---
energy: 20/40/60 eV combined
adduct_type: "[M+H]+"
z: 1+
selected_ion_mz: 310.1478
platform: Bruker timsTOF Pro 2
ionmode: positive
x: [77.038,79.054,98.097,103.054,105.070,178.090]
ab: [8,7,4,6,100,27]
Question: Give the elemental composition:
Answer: C16H23NO3S
Question: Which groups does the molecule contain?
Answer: amide, benzene ring
Question: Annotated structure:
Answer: CCCN(C(=O)Cc1ccccc1C)C1CCS(=O)(=O)C1
Question: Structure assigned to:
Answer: N-(1,1-dioxo-1lambda6-thiolan-3-yl)-2-(2-methylphenyl)-N-propylacetamide
